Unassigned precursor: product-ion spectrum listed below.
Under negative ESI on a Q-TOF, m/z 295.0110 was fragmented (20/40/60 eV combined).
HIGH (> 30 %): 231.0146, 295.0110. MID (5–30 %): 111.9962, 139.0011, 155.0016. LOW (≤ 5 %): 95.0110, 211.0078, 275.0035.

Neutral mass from [M-H]-: 295.0110 + 1.0073 = 296.0183 Da.
66 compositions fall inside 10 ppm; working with C10H8ClF3N2O3 (+2.4 ppm; RDBE 6).
Fragments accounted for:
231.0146 C9H6ClF2N2O-, loss of CHFO2
155.0016 C6H4ClN2O-, loss of C4H3F3O2
139.0011 C4H2F3O2-, loss of C6H5ClN2O
111.9962 C5H3ClN-, loss of C5H4F3NO3
95.0110 C3H2F3-, loss of C7H5ClN2O3
Fragment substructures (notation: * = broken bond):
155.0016 *NC(=O)c1ccncc1Cl
139.0011 *C(CC(=O)O)C(F)(F)F
111.9962 *c1ccncc1Cl
95.0110 *CC(*)C(F)(F)F
Output: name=3-[(3-chloropyridin-4-yl)formamido]-4,4,4-trifluorobutanoic acid; formula=C10H8ClF3N2O3; smiles=O=C(O)CC(NC(=O)c1ccncc1Cl)C(F)(F)F
